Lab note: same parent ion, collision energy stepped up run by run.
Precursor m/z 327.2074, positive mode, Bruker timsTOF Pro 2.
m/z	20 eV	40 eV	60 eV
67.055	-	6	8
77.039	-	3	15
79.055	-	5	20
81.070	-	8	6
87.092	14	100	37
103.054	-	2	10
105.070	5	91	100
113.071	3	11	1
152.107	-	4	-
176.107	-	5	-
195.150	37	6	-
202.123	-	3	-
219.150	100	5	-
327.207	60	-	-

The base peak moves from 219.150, C13H19N2O+, at the lowest energy to 105.070, C8H9+, at the highest.
- What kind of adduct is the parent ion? [M+H]+
- Product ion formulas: 219.150 C13H19N2O+; 195.150 C11H19N2O+; 113.071 C5H9N2O+; 105.070 C8H9+; 87.092 C4H11N2+; 79.055 C6H7+; 77.039 C6H5+
- Molecular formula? C20H26N2O2
- Annotated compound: 2-(cyclopent-2-en-1-yl)-1-{4-[2-(4-methylphenyl)acetyl]piperazin-1-yl}ethan-1-one
- Report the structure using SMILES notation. Cc1ccc(CC(=O)N2CCN(C(=O)CC3C=CCC3)CC2)cc1
